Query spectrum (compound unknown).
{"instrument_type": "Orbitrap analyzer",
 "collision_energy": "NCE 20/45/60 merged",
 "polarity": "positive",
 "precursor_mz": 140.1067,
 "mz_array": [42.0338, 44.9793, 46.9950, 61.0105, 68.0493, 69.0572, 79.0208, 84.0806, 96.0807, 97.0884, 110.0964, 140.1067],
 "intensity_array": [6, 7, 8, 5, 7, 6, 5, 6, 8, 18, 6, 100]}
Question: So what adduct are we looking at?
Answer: [M+H-H2O]+
Question: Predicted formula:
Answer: C8H15NO2
Question: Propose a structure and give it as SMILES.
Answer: CN1CCCC1CCC(=O)O
